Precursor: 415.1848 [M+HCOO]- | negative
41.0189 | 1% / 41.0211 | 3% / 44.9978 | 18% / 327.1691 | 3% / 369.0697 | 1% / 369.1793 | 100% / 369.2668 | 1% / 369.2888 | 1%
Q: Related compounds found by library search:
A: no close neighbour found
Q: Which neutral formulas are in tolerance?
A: C19H25F3N2O2 (-0.6 ppm), C22H24F2N2O (+2.5 ppm), C11H28Cl2N10 (-2.6 ppm), C15H32FN2O3PS (+2.9 ppm); 30 CHNOPSFCl formulas within 5 ppm
Q: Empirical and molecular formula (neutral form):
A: C19H25F3N2O2
Q: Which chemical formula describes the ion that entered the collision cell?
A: C20H26F3N2O4-
Q: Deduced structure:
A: CCC(C)C(NC(C)=O)C(=O)NC1CC(c2ccc(C(F)(F)F)cc2)C1
Q: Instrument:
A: Orbitrap ID-X
Q: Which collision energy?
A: NCE 20%
